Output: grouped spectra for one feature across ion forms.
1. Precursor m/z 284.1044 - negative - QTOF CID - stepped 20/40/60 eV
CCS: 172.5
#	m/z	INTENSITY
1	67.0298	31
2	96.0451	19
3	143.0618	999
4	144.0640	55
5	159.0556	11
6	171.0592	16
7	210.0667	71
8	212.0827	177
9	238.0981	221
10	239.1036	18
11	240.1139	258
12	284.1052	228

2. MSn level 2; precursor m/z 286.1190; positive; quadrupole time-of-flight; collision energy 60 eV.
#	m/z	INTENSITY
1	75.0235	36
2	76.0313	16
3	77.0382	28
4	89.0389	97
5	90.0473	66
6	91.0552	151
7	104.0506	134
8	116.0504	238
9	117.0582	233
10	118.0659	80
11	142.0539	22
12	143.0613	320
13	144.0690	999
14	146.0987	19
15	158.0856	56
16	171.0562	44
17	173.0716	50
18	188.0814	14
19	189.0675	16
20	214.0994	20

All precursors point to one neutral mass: 285.1117 from 284.1044 as [M-H]-; 285.1117 from 286.1190 as [M+H]+.
{"formula": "C15H15N3O3", "fragments": "from the [M+H]+ precursor, 144.0690 C9H8N2+, 143.0613 C9H7N2+, 117.0582 C8H7N+, 116.0504 C8H6N+, 104.0506 C7H6N+", "smiles": "O=C(O)C1CCCN1C(=O)c1ccc(-n2ccnc2)cc1"}
